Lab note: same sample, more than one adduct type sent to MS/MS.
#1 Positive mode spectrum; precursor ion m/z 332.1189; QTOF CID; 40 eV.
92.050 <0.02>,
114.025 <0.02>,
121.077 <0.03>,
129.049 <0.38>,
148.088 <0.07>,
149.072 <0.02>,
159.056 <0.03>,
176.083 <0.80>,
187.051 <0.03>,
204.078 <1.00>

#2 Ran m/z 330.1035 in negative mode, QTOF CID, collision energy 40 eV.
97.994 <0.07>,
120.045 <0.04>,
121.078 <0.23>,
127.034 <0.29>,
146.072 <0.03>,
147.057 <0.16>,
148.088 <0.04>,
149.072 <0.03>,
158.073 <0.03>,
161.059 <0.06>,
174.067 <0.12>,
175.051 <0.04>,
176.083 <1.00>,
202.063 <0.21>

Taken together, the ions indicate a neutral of 331.1116 from 332.1189 as [M+H]+; 331.1108 from 330.1035 as [M-H]-.
1. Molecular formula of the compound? C15H17N5O2S
2. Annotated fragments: from the [M+H]+ precursor, 204.078 C10H10N3O2+, 187.051 C10H7N2O2+, 176.083 C9H10N3O+, 148.088 C8H10N3+, 129.049 C5H9N2S+
3. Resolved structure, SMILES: CCc1csc(NC(=O)Cc2c(C)nc3cc(=O)[nH]n3c2C)n1
